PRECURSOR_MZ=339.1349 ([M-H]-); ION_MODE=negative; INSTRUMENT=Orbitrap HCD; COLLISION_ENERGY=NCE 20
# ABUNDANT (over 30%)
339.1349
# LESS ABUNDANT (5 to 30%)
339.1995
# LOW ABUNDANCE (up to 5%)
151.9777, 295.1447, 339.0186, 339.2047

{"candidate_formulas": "C19H20N2O4 (-0.4 ppm), C9H18F2N8O4 (+0.8 ppm), C16H21FN2O5 (-3.7 ppm); 30 CHNOPSFCl formulas within 5 ppm", "formula": "C19H20N2O4", "precursor_ion": "C19H19N2O4-", "groups": "amide, benzene ring, pyridine", "smiles": "CCc1cc(C(=O)Nc2ccc3c(c2)OC2(CCCC2)O3)cc(=O)[nH]1"}
